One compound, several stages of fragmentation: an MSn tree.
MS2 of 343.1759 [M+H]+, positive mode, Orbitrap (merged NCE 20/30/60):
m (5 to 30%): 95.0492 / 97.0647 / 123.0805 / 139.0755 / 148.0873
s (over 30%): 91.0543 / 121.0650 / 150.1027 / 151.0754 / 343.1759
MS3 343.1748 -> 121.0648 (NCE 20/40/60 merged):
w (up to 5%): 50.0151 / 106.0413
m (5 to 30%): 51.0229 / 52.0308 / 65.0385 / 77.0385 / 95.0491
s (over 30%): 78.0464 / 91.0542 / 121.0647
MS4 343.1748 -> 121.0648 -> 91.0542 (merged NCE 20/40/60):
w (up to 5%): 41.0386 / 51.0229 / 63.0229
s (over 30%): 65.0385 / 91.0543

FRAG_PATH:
C18H23N4O3+ -(C10H14N4O2)-> C8H9O+ -(CH2O)-> C7H7+
Neutral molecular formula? C18H22N4O3. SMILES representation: c1c(OC)ccc(OC)c1CNC(=O)c1ccnc(N2CCCC2)n1. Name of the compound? N-[(2,5-dimethoxyphenyl)methyl]-2-(pyrrolidin-1-yl)pyrimidine-4-carboxamide.
